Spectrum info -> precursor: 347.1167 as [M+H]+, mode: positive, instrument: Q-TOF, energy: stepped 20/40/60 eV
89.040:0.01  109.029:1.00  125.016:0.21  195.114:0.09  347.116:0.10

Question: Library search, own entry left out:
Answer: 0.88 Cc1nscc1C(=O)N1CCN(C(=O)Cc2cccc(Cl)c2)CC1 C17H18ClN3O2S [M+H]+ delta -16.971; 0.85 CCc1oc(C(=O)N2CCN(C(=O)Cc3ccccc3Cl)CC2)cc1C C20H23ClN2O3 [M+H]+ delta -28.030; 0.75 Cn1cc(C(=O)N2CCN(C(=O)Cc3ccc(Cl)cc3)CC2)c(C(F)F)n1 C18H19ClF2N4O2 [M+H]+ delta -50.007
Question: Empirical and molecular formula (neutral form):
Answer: C18H19ClN2O3
Question: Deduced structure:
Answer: c1cccc(CC(=O)N2CCN(C(=O)c3ccoc3C)CC2)c1Cl
